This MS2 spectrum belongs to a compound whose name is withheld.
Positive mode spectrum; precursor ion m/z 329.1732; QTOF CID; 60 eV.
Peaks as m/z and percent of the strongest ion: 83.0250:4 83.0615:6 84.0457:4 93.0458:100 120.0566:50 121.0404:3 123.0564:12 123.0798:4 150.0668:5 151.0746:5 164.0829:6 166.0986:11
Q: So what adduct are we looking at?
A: [M+H]+
Q: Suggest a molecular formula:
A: C16H20N6O2
Q: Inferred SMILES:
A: COc1cc(C)nc(N2CCN(C(=O)c3cnc(C)cn3)CC2)n1
